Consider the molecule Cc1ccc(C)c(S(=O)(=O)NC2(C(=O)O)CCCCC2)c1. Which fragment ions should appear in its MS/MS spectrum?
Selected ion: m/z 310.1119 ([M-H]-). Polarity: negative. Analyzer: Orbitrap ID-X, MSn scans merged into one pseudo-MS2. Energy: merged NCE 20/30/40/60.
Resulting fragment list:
Large (over 30%)	63.9620, 78.9730, 169.0318, 184.0428
Medium (5 to 30%)	61.9703, 79.9808, 105.0706, 310.1098
